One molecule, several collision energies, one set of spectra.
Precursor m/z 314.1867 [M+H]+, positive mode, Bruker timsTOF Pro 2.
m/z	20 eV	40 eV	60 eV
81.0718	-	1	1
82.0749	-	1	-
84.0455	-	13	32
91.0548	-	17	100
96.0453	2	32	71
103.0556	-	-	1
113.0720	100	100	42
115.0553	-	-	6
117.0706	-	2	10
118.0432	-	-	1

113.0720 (C5H9N2O+) rules the low-energy spectrum, and 91.0548 (C7H7+) rules the high-energy one.
Question: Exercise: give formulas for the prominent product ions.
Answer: 113.0720 C5H9N2O+; 96.0453 C5H6NO+; 91.0548 C7H7+; 84.0455 C4H6NO+
Question: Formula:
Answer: C18H23N3O2
Question: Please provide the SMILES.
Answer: Cc1cc(CNC(=O)NCC2(Cc3ccccc3)CCC2)no1
